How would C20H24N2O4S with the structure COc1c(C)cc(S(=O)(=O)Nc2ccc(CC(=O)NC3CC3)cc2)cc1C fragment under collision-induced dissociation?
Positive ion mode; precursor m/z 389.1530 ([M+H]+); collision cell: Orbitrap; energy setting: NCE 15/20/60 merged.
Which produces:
+++, > 30 %	58.0648 [C3H8N+]
++, 5–30 %	389.1536 [C20H25N2O4S+], 304.1003 [C16H18NO3S+], 163.0863 [C9H11N2O+], 105.0695 [C8H9+]
+, ≤ 5 %	151.0751, 91.0539 [C7H7+], 79.0539 [C6H7+]
